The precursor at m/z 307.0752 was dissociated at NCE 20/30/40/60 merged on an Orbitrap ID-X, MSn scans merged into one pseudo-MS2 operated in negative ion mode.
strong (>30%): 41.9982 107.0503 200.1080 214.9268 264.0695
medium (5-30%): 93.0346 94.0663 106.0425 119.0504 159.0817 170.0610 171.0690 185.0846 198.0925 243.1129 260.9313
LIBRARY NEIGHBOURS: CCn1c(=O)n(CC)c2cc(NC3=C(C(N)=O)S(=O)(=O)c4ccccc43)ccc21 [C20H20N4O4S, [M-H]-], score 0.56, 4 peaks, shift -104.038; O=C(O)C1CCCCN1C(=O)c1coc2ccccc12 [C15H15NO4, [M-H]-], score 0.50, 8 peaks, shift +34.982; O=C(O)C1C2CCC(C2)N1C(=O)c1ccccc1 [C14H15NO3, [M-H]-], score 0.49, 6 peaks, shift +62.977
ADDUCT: [M-H]-
NEUTRAL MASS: 308.0831
CANDIDATE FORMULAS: C13H18ClFO5 (-0.7 ppm), C11H14F2N2O6 (+1.6 ppm), C14H16N2O4S (-2.0 ppm); 33 CHNOPSFCl formulas within 5 ppm
FORMULA: C14H16N2O4S
DIAGNOSTIC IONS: 41.9982 = cyanate
SMILES: CN1C(=O)NC2c3ccccc3OC13CCCS(=O)(=O)C23
